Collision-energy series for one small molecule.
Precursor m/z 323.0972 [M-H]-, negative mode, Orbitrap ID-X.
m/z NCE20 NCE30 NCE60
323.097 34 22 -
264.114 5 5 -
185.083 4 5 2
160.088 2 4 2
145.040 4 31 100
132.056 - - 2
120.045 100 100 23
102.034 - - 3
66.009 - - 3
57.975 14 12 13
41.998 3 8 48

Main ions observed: 120.045 C7H6NO-; 57.975 CNS-; 41.998 CNO-. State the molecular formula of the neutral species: C17H16N4OS. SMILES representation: O=C(NC(=S)NC1=NN(c2ccccc2)CC1)c1ccccc1.
